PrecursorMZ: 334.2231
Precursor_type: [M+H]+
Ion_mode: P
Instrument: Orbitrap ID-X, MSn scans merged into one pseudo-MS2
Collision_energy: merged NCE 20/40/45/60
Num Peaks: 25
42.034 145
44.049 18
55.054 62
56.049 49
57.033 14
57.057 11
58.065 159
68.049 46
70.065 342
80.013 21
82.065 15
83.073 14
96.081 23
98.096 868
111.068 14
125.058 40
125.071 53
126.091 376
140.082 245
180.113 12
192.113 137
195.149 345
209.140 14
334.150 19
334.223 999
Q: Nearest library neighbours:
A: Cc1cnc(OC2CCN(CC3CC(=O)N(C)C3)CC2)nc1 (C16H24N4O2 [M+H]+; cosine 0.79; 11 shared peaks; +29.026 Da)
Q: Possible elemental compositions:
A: C17H35NOS2 (-0.5 ppm), C12H28ClN9 (+0.6 ppm), C17H27N5O2 (-2.0 ppm), C16H31NO6 (+2.1 ppm); 5 CHNOPSFCl formulas within 5 ppm
Q: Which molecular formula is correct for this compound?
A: C17H27N5O2
Q: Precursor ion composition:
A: C17H28N5O2+
Q: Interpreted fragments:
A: 195.149 C11H19N2O+; 140.082 C6H10N3O+; 126.091 C7H12NO+; 98.096 C6H12N+; 70.065 C4H8N+
Q: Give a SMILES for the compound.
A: CN1CCCC(C(=O)N2CCC(Oc3ccc(N(C)C)nn3)C2)C1
